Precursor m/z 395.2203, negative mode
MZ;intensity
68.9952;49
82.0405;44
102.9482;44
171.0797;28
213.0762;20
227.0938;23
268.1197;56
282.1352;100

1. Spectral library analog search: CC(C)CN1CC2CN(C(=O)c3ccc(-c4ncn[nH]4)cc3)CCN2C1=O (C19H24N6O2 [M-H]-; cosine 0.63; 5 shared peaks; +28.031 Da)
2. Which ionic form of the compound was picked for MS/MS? [M-H]-
3. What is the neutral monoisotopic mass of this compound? 396.2274
4. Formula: C21H28N6O2
5. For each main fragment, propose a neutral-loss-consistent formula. 282.1352 C15H16N5O-, 268.1197 C14H14N5O-, 171.0797 C10H9N3-
6. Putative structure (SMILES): CNc1ncnc2cc(C(=O)N3CCN(CC(=O)N4CCCCC4)CC3)ccc12
7. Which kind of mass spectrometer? Orbitrap ID-X
8. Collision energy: NCE 60%
